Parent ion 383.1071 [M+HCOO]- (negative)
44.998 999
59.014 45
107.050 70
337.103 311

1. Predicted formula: C19H18N2O2S
2. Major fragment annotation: 337.103 C19H17N2O2S-; 107.050 C7H7O-; 59.014 C2H3O2-
3. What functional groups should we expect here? amide, benzene ring, pyridine, thiophene
4. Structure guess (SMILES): Cc1ccccc1OCC(=O)NCc1cncc(-c2ccsc2)c1
5. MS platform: Orbitrap ID-X
6. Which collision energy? NCE 20
